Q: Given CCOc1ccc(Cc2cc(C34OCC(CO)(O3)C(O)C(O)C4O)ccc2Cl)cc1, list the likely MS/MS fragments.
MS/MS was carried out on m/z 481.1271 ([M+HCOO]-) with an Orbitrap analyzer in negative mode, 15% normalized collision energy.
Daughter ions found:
44.998,100.0;
435.120,93.0;
303.078,24.2;
481.128,14.3
